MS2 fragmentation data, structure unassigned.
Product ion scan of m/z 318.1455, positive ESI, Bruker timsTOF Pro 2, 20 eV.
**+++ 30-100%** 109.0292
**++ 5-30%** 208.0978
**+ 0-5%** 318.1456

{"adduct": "[M+H]+", "formula": "C16H19N3O4", "name": "(2R,3S)-3-(3-cyclopropyl-1,2,4-oxadiazol-5-yl)-2-methyl-4-(2-methylfuran-3-carbonyl)morpholine", "smiles": "Cc1occc1C(=O)N1CCOC(C)C1c1nc(C2CC2)no1"}
